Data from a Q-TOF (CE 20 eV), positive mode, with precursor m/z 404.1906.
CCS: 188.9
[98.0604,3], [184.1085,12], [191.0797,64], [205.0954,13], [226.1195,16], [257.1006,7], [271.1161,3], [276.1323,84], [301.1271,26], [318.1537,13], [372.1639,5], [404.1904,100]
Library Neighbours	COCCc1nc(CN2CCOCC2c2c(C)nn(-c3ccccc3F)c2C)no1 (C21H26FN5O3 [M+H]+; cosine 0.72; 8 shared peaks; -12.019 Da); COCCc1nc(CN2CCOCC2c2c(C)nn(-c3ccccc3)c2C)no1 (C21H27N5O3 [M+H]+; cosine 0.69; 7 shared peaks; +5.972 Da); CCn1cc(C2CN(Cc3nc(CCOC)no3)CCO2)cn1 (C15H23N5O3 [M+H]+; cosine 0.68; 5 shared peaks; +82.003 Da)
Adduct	[M+H]+
Candidate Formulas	C17H24F3N5O3 (+0.5 ppm), C14H31ClFN5O3S (+3.2 ppm), C16H28F3NO7 (+3.8 ppm); 93 CHNOPSFCl formulas within 10 ppm
Formula	C17H24F3N5O3
Precursor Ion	C17H25F3N5O3+
Rdbe	7
Smiles	COCCc1nc(CN2CCOCC2c2c(C)nn(CC(F)(F)F)c2C)no1
